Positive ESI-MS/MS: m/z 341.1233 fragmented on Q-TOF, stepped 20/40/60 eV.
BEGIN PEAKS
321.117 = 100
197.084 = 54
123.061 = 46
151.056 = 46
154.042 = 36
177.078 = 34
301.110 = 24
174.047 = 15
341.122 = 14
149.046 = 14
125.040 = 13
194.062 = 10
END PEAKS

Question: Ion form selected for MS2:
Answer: [M+H]+
Question: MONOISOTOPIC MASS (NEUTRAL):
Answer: 340.1147
Question: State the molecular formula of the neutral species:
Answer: C15H15F3N4O2
Question: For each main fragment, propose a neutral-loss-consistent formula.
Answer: 321.117 C15H15F2N4O2+, 301.110 C15H14FN4O2+, 154.042 C6H5FN3O+
Question: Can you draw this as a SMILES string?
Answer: FC(F)c1c(NC(=O)N2CCOc3cccc(F)c3C2)cnn1C
